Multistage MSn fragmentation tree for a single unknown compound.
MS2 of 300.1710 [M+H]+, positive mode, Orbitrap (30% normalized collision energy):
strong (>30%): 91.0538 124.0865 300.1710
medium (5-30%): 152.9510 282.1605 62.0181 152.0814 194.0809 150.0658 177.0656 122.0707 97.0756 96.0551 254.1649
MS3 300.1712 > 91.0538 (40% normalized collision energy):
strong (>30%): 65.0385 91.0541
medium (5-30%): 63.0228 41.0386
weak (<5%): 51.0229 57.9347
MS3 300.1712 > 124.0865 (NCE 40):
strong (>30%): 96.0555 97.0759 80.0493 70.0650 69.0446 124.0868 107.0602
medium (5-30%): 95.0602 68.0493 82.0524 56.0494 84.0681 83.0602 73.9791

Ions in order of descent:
C17H22N3O2+ -(C10H15N3O2)-> C7H7+
C17H22N3O2+ -(C11H12O2)-> C6H10N3+
Question: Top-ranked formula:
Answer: C17H21N3O2
Question: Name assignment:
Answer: 2-hydroxy-2-methyl-4-phenyl-1-{2H,4H,5H,6H,7H-pyrazolo[4,3-b]pyridin-4-yl}butan-1-one
Question: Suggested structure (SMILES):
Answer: c1ccccc1CCC(C)(O)C(=O)N1CCCc2[nH]ncc21
